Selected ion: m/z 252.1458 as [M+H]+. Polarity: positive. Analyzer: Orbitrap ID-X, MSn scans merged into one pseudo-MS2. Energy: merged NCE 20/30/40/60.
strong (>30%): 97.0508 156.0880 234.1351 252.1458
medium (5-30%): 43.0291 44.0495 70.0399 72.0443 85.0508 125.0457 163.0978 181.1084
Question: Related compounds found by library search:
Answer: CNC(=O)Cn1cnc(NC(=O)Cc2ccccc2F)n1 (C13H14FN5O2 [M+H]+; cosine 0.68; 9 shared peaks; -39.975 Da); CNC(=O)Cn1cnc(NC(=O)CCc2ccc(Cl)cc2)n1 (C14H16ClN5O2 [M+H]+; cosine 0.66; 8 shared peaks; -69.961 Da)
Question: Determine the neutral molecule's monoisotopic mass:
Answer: 251.1382
Question: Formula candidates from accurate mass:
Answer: C11H17N5O2 (+1.2 ppm), C11H25NOS2 (+3.1 ppm), C8H18FN5O3 (-3.4 ppm), C6H18ClN9 (+4.6 ppm)
Question: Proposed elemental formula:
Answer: C11H17N5O2
Question: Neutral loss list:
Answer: H2O (water) to 234.1351
Question: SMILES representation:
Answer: CNC(=O)Cn1cnc(NC(=O)CCC2CC2)n1
